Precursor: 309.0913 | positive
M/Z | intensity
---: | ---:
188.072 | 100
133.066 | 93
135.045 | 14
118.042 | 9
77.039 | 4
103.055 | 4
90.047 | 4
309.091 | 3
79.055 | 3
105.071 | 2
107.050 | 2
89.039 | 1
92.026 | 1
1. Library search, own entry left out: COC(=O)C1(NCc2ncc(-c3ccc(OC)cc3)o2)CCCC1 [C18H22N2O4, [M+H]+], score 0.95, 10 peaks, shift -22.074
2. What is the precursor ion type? [M+H]+
3. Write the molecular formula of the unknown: C14H16N2O4S
4. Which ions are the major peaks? 188.072 C11H10NO2+, 90.047 C7H6+, 77.039 C6H5+
5. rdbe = 8
6. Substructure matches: methoxy; sulfonamide; benzene ring
7. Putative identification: 2-{[5-(4-methoxyphenyl)-1,3-oxazol-2-yl]methyl}-1lambda6,2-thiazolidine-1,1-dione
8. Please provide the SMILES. c1(-c2ccc(OC)cc2)cnc(CN2CCCS2(=O)=O)o1
9. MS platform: Bruker timsTOF Pro 2
10. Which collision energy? stepped 20/40/60 eV
11. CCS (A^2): 171.6
